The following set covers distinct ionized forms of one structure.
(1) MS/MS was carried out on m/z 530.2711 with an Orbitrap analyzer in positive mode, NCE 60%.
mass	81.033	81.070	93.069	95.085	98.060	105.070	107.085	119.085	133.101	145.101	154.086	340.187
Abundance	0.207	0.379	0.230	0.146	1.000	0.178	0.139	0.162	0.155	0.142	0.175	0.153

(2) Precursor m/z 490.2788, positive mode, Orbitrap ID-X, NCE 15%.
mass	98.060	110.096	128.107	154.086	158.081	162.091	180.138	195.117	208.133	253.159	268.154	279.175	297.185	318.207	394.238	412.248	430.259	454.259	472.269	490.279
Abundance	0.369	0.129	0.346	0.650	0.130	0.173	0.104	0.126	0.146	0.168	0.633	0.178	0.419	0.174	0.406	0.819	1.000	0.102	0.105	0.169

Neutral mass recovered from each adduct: 507.2819 from 530.2711 as [M+Na]+, 507.2821 from 490.2788 as [M+H-H2O]+.
{"formula": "C27H41NO8", "fragments": "from the [M+H-H2O]+ precursor, 430.259 C25H36NO5+, 412.248 C25H34NO4+, 297.185 C20H25O2+, 268.154 C14H22NO4+, 154.086 C8H12NO2+", "class": "Lipids and lipid-like molecules / Fatty Acyls", "smiles": "CC(=O)OC(C)C=CC(=O)NC1CC(C)C(CC=C(C)C=CC2OC(C)(O)CC3(CO3)C2O)OC1C"}
